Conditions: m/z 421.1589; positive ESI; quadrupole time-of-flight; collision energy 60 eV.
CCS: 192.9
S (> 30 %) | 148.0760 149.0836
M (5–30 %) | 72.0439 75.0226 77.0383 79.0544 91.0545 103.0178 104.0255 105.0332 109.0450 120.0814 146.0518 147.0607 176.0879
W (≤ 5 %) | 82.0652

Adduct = [M+H]+
Formula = C21H25FN2O4S
Smiles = c1ccc(F)cc1CC1(O)CCN(S(=O)(=O)c2cccc(C(=O)N(C)C)c2)CC1
